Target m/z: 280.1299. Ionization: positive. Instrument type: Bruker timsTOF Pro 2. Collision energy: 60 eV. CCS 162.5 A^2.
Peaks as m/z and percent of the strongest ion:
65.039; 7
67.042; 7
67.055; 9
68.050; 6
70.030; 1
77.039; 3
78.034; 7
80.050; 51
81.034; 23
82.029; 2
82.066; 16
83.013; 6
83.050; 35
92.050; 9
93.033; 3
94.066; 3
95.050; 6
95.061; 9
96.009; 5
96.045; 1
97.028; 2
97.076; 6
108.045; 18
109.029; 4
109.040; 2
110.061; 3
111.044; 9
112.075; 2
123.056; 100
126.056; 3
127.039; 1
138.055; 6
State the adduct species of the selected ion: [M+H]+
From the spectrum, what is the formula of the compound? C13H17N3O4
Identify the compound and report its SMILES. Cc1cnn(C)c1C(=O)N1CC2COCC2(C(=O)O)C1
